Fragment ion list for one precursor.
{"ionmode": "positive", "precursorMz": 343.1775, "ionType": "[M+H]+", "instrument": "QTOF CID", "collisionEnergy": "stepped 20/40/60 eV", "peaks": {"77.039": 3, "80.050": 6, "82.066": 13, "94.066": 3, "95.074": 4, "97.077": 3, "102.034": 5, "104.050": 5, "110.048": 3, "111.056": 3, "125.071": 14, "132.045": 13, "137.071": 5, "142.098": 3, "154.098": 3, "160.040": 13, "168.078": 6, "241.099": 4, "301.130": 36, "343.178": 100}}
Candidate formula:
C18H22N4O3
What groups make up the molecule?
amide; nitrile; urea; benzene ring; piperidine
Predicted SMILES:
CC(C)N1C(=O)NC2CN(C(=O)COc3ccccc3C#N)CCC21
Which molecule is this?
2-{2-[(3aR,7aS)-2-oxo-1-(propan-2-yl)-octahydro-1H-imidazo[4,5-c]pyridin-5-yl]-2-oxoethoxy}benzonitrile
